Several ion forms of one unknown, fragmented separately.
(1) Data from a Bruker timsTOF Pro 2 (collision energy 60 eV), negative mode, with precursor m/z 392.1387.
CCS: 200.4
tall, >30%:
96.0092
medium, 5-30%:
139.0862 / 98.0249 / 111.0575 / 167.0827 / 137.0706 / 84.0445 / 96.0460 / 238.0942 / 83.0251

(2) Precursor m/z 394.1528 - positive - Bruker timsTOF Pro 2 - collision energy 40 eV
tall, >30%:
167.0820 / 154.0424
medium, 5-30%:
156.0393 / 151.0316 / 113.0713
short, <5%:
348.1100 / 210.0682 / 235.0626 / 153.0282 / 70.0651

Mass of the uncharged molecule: 393.1460 from 392.1387 as [M-H]-; 393.1455 from 394.1528 as [M+H]+.
1. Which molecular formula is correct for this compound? C19H24ClN3O4
2. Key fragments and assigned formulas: from the [M-H]- precursor, 167.0827 C8H11N2O2-; 111.0575 C5H7N2O-; 98.0249 C4H4NO2-; 96.0092 C4H2NO2-; 84.0445 C4H6NO-
3. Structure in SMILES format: CCOC(=O)N1CCC(NC(=O)C2CC(=O)N(C)C2c2cccc(Cl)c2)C1
4. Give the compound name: ethyl 3-[2-(3-chlorophenyl)-1-methyl-5-oxopyrrolidine-3-amido]pyrrolidine-1-carboxylate
